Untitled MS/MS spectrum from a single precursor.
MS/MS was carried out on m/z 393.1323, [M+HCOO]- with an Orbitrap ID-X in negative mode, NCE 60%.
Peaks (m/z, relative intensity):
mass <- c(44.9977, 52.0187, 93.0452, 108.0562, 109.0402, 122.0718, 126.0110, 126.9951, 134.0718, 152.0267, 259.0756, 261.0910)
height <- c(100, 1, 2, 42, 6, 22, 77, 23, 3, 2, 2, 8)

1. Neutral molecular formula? C17H21ClN4O2
2. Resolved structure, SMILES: Cc1ccc(NCCNC(=O)C(C)(C)Oc2ccc(Cl)cc2)nn1
